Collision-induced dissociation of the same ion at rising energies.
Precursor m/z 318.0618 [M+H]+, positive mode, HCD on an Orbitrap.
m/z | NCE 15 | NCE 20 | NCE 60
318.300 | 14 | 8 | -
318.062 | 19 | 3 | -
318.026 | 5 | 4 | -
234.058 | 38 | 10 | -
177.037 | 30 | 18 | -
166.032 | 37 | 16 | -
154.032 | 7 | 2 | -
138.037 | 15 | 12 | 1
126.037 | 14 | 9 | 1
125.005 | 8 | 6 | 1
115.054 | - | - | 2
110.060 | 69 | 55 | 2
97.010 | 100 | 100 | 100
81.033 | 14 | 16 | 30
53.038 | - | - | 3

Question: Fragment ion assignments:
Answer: 234.058 C12H12NO2S+; 177.037 C10H9OS+; 166.032 C8H8NOS+; 138.037 C7H8NS+; 126.037 C6H8NS+; 110.060 C6H8NO+; 97.010 C5H5S+; 81.033 C5H5O+
Question: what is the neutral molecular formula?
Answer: C16H15NO2S2
Question: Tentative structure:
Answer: s1cccc1CN(Cc1ccoc1)C(=O)Cc1cccs1
